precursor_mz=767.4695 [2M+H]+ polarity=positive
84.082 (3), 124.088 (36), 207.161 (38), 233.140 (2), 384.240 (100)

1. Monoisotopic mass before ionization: 383.2321
2. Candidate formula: C21H29N5O2
3. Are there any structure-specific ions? 84.082 = tetrahydropyridinium (piperidine type)
4. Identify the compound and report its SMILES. c1(CNC(=O)N2CCCCC2c2nnc3n2CCCC3)ccccc1OCC
5. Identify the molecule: N-[(2-ethoxyphenyl)methyl]-2-{5H,6H,7H,8H-[1,2,4]triazolo[4,3-a]pyridin-3-yl}piperidine-1-carboxamide
6. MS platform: Bruker timsTOF Pro 2
7. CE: stepped 20/40/60 eV
8. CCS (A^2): 272.1
